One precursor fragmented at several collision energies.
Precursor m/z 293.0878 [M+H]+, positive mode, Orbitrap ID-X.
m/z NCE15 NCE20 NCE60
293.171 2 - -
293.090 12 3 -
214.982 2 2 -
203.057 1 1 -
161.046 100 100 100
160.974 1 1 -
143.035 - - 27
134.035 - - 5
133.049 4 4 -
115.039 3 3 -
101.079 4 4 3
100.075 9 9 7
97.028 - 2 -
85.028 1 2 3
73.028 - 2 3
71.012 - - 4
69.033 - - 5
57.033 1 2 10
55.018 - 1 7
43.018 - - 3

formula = C12H12N4O5
class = Nucleosides, nucleotides, and analogues / Pyrrolopyrimidine nucleosides and nucleotides
name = Jaspamycin
smiles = N#Cc1cn(C2OC(CO)C(O)C2O)c2nc[nH]c(=O)c12
